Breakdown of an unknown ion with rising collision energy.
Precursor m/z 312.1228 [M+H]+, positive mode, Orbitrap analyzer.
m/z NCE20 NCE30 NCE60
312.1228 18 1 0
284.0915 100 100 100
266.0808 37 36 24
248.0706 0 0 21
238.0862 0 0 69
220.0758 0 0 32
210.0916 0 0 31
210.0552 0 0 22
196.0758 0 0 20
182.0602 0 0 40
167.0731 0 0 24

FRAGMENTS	284.0915 C16H14NO4+; 266.0808 C16H12NO3+; 248.0706 C16H10NO2+; 238.0862 C15H12NO2+; 220.0758 C15H10NO+; 210.0916 C14H12NO+; 210.0552 C13H8NO2+; 196.0758 C13H10NO+
FORMULA	C18H17NO4
NAME	ethyl 2,5-dioxo-1-phenyl-1,2,5,6,7,8-hexahydro-3-quinolinecarboxylate
SMILES	CCOC(=O)c1cc2c(n(-c3ccccc3)c1=O)CCCC2=O
